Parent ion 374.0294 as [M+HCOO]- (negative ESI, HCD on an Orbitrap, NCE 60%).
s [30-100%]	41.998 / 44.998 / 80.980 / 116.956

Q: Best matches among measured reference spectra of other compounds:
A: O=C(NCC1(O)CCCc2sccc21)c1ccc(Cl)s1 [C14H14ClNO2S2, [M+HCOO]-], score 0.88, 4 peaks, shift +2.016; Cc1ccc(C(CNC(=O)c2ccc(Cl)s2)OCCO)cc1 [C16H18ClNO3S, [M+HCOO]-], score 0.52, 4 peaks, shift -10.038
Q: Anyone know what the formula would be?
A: C14H16ClNO2S2
Q: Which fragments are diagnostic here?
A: 41.998 = cyanate
Q: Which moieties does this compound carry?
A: amide; alcohol; thiophene; aryl chloride
Q: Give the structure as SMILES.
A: O=C(NCCC(CCO)c1cccs1)c1ccc(Cl)s1
